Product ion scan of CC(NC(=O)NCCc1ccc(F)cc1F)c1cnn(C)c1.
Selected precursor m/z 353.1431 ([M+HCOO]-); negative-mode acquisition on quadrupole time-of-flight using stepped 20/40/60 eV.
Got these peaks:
m/z (Th)	RA (%)	Ion
134.0401	17	C8H5FN-
134.1239	2
136.0569	100	C8H7FN-
294.1212	14
353.1386	11
